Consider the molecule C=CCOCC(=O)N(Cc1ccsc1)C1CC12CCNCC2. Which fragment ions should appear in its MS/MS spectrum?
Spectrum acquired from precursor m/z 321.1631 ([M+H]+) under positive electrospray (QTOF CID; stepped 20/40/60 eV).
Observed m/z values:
# S (30-100%)
97.0114 321.1633
# M (5-30%)
108.0815
# W (0-5%)
110.0970 206.1003 223.1455
CCS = 177.5
